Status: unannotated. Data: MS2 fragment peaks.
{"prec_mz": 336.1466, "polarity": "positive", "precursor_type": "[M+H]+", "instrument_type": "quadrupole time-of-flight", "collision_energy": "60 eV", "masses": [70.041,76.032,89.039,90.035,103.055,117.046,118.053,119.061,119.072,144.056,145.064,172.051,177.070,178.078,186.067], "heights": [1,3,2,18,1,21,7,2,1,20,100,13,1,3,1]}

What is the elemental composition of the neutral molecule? C18H17N5O2
Compound: 3-phenyl-2-{[3-(1H-1,2,4-triazol-1-yl)phenyl]formamido}propanamide
Tentative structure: NC(=O)C(Cc1ccccc1)NC(=O)c1cccc(-n2cncn2)c1
